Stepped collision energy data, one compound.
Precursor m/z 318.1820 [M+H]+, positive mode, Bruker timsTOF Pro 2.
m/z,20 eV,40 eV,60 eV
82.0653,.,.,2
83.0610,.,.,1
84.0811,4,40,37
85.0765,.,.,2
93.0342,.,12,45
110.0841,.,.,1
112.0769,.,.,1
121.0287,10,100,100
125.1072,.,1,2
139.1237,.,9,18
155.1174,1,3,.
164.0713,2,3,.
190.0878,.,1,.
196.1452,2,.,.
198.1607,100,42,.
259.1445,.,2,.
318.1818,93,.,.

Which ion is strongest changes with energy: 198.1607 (C10H20N3O+) at the low end, 121.0287 (C7H5O2+) at the high end.
FORMULA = C17H23N3O3
SMILES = CN1CCCC(N2CCN(C(=O)c3ccc(O)cc3)CC2)C1=O
